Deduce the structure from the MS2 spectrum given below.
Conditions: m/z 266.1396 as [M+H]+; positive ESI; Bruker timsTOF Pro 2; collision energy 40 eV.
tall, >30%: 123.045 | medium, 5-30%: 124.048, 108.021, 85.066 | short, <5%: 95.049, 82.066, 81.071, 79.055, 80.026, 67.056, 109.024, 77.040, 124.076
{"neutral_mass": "265.1314", "formula": "C14H19NO4", "rdbe": "6", "smiles": "CCc1occc1C(=O)N1CCC(CC(=O)O)CC1"}
